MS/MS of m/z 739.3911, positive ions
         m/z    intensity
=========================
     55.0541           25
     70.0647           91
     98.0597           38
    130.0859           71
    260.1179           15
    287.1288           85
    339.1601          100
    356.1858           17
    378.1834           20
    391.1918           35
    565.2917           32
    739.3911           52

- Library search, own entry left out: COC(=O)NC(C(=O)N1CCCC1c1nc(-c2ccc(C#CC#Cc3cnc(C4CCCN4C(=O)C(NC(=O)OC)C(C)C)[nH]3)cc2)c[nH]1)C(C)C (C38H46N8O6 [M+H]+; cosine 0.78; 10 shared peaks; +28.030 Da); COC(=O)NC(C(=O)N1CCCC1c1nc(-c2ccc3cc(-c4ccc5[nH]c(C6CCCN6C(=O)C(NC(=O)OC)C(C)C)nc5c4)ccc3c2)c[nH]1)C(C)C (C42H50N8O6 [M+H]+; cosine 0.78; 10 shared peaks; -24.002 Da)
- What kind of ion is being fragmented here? [M+H]+
- Give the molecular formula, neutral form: C40H50N8O6
- Determine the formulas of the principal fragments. 339.1601 C22H19N4+; 287.1288 C18H15N4+; 130.0859 C6H12NO2+; 98.0597 C5H8NO+; 70.0647 C4H8N+
- Hydrogen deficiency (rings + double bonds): 20
- Which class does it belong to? Organic acids and derivatives > Carboxylic acids and derivatives > Amino acids, peptides, and analogues
- Annotation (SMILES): COC(=O)NC(C(=O)N1CCCC1c1ncc(-c2ccc(-c3ccc(-c4cnc(C5CCCN5C(=O)C(NC(=O)OC)C(C)C)[nH]4)cc3)cc2)[nH]1)C(C)C
- Can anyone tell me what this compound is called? Daclatasvir
- Which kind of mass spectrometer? Orbitrap ID-X, MSn scans merged into one pseudo-MS2
- Which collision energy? merged NCE 20/40/45/60
